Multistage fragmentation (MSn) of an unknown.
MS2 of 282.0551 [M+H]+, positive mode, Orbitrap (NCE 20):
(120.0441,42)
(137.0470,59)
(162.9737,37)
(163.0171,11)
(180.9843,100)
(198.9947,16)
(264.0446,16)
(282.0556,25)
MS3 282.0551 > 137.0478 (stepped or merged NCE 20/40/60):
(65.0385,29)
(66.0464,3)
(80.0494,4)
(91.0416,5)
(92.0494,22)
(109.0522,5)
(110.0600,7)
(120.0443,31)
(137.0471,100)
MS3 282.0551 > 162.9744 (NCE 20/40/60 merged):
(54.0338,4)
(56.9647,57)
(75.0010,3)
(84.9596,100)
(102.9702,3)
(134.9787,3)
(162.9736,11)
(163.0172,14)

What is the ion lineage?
C11H12N3O4S+ -(C4H5N2O2S)-> C7H7NO2+
FORMULA: C11H11N3O4S
SMILES: n1c(S(=O)(=O)Nc2cccc(C(=O)O)c2)ccn1C
